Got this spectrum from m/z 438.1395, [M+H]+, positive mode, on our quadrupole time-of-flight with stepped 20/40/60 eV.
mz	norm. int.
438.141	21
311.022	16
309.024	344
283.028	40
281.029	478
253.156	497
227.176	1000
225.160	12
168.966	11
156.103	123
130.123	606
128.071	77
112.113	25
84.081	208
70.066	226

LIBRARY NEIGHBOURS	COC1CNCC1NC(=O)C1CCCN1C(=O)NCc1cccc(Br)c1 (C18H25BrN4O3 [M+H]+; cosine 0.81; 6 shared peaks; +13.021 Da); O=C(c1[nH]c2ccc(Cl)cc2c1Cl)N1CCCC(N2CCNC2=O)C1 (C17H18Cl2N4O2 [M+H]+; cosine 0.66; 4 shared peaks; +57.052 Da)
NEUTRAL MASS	437.1314
FORMULA	C20H28BrN3O3
DIAGNOSTIC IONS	84.081 = tetrahydropyridinium (piperidine type), 70.066 = pyrrolinium (proline/pyrrolidine immonium)
SMILES	CCOC1CCN(C(=O)C2CCCN2C(=O)NCc2cccc(Br)c2)CC1
